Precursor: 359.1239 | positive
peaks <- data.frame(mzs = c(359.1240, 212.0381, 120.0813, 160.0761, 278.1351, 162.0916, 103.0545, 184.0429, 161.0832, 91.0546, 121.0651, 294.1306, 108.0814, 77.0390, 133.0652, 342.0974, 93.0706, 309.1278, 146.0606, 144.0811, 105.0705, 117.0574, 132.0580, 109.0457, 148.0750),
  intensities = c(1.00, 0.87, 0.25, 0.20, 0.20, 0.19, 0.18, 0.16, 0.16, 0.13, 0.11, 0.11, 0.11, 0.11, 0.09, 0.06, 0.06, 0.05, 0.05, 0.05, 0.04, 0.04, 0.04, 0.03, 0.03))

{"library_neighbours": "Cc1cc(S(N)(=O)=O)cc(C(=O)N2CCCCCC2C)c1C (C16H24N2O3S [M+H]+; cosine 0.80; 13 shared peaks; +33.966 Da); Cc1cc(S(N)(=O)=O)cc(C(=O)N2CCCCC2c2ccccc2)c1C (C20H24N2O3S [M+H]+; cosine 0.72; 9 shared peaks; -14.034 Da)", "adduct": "[M+H]+", "neutral_mass": "358.1163", "formula": "C16H20F2N2O3S", "diagnostic_ions": "77.0390 = phenyl", "rdbe": "7", "smiles": "Cc1cc(S(N)(=O)=O)cc(C(=O)N2CCC3(C)C(C2)C3(F)F)c1C", "instrument": "Bruker timsTOF Pro 2", "collision_energy": "20/40/60 eV combined", "ccs": "183.9"}
